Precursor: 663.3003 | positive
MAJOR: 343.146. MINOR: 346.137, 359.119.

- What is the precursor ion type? [2M+Na]+
- Mass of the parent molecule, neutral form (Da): 320.1558
- Elemental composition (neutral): C17H24N2O2S
- MS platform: Bruker timsTOF Pro 2
- Energy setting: 20 eV
- Collision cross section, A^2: 260.3
